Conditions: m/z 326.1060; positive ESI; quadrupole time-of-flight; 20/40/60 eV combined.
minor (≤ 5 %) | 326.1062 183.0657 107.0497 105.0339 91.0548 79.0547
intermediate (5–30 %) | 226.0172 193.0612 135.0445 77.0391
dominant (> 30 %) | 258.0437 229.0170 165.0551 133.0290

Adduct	[M+H]+
Neutral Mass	325.0984
Precursor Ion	C15H20NO5S+
Fragments	258.0437 C10H12NO5S+, 229.0170 C9H9O5S+, 165.0551 C9H9O3+, 135.0445 C8H7O2+, 133.0290 C8H5O2+
Neutral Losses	C5H8 (isoprene (C5H8)) to 258.0437
Diagnostic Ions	105.0339 = benzoyl; 91.0548 = benzyl/tropylium; 77.0391 = phenyl
Formula	C15H19NO5S
Rdbe	7
Groups	carboxylic acid; methoxy; sulfonamide; benzene ring
Smiles	COCc1cc(C(=O)O)cc(S(=O)(=O)N2CC=C(C)CC2)c1
Name	3-(methoxymethyl)-5-[(4-methyl-1,2,3,6-tetrahydropyridin-1-yl)sulfonyl]benzoic acid
